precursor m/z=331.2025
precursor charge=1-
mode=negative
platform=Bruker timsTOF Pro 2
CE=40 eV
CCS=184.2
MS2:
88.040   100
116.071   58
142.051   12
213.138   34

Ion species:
[M-H]-
What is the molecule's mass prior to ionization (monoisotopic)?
332.2100
Which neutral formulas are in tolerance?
C19H28N2O3 (-0.7 ppm), C16H29FN2O4 (-4.1 ppm), C18H33ClO3 (-6.2 ppm), C17H25FN6 (-8.1 ppm); 17 CHNOPSFCl formulas within 10 ppm
Formula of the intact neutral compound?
C19H28N2O3
Structure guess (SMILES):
O=C(NCC1(O)CCOC1)NCC1(Cc2ccccc2)CCCC1
